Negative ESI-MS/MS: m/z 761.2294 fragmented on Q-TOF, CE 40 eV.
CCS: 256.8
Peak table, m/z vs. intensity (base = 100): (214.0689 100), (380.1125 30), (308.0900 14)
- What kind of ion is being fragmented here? [2M-H]-
- what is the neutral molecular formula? C19H18F3NO4
- Inferred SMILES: COc1ccc(CC(=O)N(CCC(=O)O)Cc2ccc(F)c(F)c2)cc1F
